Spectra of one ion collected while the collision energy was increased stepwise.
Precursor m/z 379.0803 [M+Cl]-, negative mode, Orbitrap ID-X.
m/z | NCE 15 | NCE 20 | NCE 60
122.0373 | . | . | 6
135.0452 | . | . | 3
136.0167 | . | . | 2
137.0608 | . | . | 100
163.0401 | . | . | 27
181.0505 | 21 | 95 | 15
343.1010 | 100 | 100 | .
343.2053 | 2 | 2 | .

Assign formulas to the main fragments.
181.0505 C9H9O4-; 163.0401 C9H7O3-; 137.0608 C8H9O2-
MolecularFormula:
C15H20O9
Assigned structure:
O=C(O)CCc1cccc(O)c1OC1OC(CO)C(O)C(O)C1O
